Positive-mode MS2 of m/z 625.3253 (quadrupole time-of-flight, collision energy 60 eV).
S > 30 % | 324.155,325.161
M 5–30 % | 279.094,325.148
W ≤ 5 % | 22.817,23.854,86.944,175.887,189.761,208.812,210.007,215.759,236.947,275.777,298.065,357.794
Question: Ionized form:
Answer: [2M+Na]+
Question: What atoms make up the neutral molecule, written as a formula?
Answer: C18H23NO3
Question: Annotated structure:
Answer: O=C(c1ccc(OC2CCOC2)cc1)N1CCC2(CC1)CC2
